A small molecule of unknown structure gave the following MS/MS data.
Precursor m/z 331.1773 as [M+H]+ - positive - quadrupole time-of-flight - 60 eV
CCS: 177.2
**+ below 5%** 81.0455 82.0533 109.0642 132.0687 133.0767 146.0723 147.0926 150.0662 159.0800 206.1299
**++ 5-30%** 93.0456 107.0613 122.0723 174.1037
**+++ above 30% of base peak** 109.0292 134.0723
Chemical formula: C17H22N4O3. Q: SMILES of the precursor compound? COC1CC(CNC(=O)c2cocc2C)N(c2cc(C)ncn2)C1. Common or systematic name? N-{[(2S,4S)-4-methoxy-1-(6-methylpyrimidin-4-yl)pyrrolidin-2-yl]methyl}-4-methylfuran-3-carboxamide.
